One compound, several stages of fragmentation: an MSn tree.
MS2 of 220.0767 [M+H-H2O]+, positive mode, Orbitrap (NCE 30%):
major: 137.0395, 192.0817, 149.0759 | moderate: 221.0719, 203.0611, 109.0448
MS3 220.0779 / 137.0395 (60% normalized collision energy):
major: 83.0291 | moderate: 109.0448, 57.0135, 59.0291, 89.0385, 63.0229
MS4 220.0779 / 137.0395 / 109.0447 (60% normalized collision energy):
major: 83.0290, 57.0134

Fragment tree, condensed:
C12H11FNO2+, minus C4H5NO gives C8H6FO+, minus CO gives C7H6F+
FORMULA	C12H12FNO3
SMILES	Cc1cc(F)cc(C(=O)NC2(C(=O)O)CC2)c1
